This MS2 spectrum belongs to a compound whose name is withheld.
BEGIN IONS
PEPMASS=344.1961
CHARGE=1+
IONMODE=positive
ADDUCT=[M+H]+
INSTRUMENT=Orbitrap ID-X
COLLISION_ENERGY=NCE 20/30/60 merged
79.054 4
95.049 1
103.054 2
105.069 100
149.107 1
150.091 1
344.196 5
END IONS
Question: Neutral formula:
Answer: C19H25N3O3
Question: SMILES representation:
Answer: Cc1ccc(CNC(=O)CN2C(=O)NC3(CCCCC3C)C2=O)cc1
